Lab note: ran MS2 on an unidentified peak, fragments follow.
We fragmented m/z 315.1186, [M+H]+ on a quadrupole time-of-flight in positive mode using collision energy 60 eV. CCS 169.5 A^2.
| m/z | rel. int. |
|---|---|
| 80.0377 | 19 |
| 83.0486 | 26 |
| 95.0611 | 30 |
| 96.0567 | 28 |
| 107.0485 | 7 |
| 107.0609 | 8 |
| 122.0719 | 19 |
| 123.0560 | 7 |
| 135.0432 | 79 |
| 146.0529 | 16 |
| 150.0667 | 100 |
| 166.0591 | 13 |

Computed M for [M+H]+: 315.1186 - 1.0073 = 314.1113
54 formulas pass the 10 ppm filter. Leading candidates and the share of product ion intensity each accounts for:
C14H17ClF2N4 +1.1 ppm, 100%
C9H15ClN10O -1.8 ppm, 100%
C12H13F3N6O +3.3 ppm, 100%
C12H16F2N6S -3.8 ppm, 100%
C14H14N6O3 -4.5 ppm, 100%
On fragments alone C12H13F3N6O and C14H14N6O3 are a draw. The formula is C12H13F3N6O (+3.3 ppm, RDBE 8).
Going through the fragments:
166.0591 C5H7F3N3+, loss of C7H7N3O
150.0667 C7H8N3O+, loss of C5H6F3N3
146.0529 C5H6F2N3+, loss of C7H8FN3O
107.0609 C6H7N2+, loss of C6H7F3N4O
The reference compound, CCc1ncc(NC(=O)Nc2ccn(CC(F)(F)F)n2)cn1, has the formula C12H13F3N6O.
